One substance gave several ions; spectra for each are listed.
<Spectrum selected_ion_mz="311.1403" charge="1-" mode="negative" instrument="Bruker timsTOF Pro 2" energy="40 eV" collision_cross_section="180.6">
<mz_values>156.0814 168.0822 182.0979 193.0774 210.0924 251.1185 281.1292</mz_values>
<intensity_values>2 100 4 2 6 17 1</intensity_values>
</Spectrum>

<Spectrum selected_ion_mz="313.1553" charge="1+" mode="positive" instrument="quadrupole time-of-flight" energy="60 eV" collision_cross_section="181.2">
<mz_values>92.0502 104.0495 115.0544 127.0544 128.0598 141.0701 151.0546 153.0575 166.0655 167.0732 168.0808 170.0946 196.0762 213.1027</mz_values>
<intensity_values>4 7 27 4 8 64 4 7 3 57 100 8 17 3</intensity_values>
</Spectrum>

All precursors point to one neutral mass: 312.1476 from 311.1403 as [M-H]-, 312.1480 from 313.1553 as [M+H]+.
FORMULA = C18H20N2O3
FRAGMENTS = from the [M-H]- precursor, 251.1185 C16H15N2O-; 168.0822 C12H10N-
SMILES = Cc1nc(-c2ccccc2)ccc1C(=O)NC1(CO)CCOC1
